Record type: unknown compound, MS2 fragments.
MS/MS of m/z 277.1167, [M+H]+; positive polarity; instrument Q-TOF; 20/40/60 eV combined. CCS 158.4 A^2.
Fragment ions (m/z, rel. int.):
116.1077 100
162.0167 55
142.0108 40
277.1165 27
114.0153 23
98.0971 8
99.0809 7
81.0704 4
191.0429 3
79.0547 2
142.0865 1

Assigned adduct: [M+H]+. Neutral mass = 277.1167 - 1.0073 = 276.1094 Da.
Taking C12H15F3N2O2 from the 22 candidates at 10 ppm (+3.1 ppm error, RDBE 5).
The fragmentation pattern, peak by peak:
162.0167 C6H3F3NO+, loss of C6H13NO
116.1077 C6H14NO+, loss of C6H2F3NO
114.0153 C5H2F2N+, loss of C7H14FNO2
99.0809 C6H11O+, loss of C6H5F3N2O
98.0971 C6H12N+, loss of C6H4F3NO2
81.0704 C6H9+, loss of C6H7F3N2O2
These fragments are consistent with N-[2-(oxolan-3-yl)ethyl]-5-(trifluoromethyl)-1H-pyrrole-2-carboxamide, C12H15F3N2O2 (O=C(NCCC1CCOC1)c1ccc(C(F)(F)F)[nH]1).
